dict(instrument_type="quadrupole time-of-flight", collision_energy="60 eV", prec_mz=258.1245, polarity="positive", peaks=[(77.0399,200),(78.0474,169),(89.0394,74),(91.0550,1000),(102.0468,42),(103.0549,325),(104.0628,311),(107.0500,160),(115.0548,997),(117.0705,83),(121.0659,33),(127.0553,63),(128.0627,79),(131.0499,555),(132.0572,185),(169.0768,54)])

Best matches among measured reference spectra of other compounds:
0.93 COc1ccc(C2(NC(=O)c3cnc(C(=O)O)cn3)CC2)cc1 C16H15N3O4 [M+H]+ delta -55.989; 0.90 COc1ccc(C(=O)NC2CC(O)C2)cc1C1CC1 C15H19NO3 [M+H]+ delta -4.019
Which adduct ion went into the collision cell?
[M+H]+
Formulas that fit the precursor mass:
C7H15N9S (+0.4 ppm), C8H21Cl2N5 (-0.7 ppm), C14H15N3O2 (+3.1 ppm); 16 CHNOPSFCl formulas within 10 ppm
Molecular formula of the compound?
C14H15N3O2
Q: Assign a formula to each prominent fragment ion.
131.0499 C9H7O+, 115.0548 C9H7+, 91.0550 C7H7+
Double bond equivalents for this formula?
9
Suggested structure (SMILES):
COc1cccc(C2(C(=O)Nc3cc[nH]n3)CC2)c1
What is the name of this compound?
1-(3-methoxyphenyl)-N-(1H-pyrazol-3-yl)cyclopropane-1-carboxamide
